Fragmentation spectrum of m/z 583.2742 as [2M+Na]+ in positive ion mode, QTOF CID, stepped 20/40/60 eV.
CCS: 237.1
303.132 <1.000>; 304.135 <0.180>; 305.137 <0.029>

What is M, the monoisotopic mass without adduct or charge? 280.1423. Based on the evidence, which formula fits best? C14H20N2O4.
